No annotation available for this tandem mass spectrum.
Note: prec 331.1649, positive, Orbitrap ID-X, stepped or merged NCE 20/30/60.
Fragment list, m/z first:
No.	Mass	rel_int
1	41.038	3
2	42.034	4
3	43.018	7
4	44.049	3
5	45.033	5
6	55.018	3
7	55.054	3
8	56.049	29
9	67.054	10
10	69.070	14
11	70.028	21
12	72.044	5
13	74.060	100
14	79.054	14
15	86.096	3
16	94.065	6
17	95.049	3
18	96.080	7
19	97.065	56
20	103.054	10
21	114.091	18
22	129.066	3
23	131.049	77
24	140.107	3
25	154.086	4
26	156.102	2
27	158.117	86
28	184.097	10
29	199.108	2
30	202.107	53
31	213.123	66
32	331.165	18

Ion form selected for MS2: [M+H]+
What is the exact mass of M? 330.1580
Determine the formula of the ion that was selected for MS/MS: C18H23N2O4+
Major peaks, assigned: 213.123 C10H17N2O3+; 158.117 C8H16NO2+; 131.049 C9H7O+; 114.091 C6H12NO+; 97.065 C6H9O+; 74.060 C3H8NO+; 70.028 C3H4NO+; 56.049 C3H6N+
Calculated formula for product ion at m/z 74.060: C3H8NO+
How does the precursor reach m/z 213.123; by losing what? C8H6O
Which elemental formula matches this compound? C18H22N2O4
Total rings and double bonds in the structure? 9
Predicted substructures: urea, benzene ring, morpholine, furan
Which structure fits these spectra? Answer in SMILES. O=C(NCc1coc2ccccc12)N1CCOC2(CCCOC2)C1
